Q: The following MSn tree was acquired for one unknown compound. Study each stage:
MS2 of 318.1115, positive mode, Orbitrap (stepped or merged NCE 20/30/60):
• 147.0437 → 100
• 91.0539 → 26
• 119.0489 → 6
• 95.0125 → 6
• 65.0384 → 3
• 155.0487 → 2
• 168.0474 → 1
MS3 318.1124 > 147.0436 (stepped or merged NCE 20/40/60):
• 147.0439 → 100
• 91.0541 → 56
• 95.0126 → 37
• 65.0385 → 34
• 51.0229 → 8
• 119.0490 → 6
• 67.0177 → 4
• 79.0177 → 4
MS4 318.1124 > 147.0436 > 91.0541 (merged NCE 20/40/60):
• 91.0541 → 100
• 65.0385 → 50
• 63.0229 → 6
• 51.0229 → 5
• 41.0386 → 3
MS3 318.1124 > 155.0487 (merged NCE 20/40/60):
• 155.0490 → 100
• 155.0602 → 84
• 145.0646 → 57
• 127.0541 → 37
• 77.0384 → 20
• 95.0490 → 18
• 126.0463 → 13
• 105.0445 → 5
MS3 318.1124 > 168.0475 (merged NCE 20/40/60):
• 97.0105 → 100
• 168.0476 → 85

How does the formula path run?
C20H16NO3+ -(C11H9NO)-> C9H7O2+ -(C2O2)-> C7H7+
C20H16NO3+ -(C9H9NO2)-> C11H7O+
Which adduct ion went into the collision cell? [M+H]+
What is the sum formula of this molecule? C20H15NO3
Which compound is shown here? N-([2,3'-bifuran]-5-ylmethyl)-1-naphthamide
Structure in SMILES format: O=C(NCc1ccc(-c2ccoc2)o1)c1cccc2ccccc12
